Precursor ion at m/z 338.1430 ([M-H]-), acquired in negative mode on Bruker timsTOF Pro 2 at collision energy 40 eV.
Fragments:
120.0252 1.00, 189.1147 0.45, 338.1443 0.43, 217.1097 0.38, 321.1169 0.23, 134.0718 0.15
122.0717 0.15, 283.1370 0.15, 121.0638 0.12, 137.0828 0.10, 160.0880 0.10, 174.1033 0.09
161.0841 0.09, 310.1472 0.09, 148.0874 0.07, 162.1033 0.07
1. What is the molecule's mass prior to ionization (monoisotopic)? 339.1495
2. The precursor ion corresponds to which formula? C18H17FN5O-
3. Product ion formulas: 321.1169 C18H14FN4O-, 217.1097 C11H13N4O-, 189.1147 C10H13N4-, 134.0718 C7H8N3-, 120.0252 C7H3FN-
4. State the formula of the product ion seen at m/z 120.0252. C7H3FN-
5. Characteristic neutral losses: H3N (ammonia) to 321.1169
6. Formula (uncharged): C18H18FN5O
7. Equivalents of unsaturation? 12
8. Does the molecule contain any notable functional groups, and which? amide; nitrile; benzene ring; piperidine; aryl fluoride
9. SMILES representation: N#Cc1c(F)cccc1C(=O)N1CCCC(c2n[nH]c(C3CC3)n2)C1
